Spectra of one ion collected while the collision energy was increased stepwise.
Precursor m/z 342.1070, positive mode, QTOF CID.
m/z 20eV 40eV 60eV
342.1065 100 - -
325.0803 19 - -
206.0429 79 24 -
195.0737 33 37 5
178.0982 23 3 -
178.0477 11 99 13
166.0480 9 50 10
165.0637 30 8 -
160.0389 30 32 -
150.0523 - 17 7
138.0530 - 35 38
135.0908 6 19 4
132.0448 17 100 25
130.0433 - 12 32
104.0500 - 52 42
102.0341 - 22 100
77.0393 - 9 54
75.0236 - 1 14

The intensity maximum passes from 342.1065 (C15H15F3N3O3+) at low energy to 102.0341 (C7H4N+) at high energy.
- Precursor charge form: [M+H]+
- Top-ranked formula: C15H14F3N3O3
- Write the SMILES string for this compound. C(=O)(COc1ccccc1C#N)N1CC(C(N)=O)C(C(F)(F)F)C1
- Name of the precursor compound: (3S,4S)-1-[2-(2-cyanophenoxy)acetyl]-4-(trifluoromethyl)pyrrolidine-3-carboxamide
